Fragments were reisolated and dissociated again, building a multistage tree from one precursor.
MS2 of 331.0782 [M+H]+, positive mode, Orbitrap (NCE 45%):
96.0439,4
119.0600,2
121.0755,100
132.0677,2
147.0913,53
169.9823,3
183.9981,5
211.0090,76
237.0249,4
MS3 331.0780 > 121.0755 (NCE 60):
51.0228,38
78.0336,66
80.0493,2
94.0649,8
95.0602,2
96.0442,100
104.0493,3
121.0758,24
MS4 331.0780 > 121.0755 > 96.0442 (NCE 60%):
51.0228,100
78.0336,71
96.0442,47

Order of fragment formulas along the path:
C16H16ClN4S+ -(C9H7ClN2S)-> C7H9N2+
Formula:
C16H15ClN4S
What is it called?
4-chloro-2-[4-(pyridin-2-yl)piperazin-1-yl]-1,3-benzothiazole
SMILES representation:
Clc1cccc2sc(N3CCN(c4ccccn4)CC3)nc12
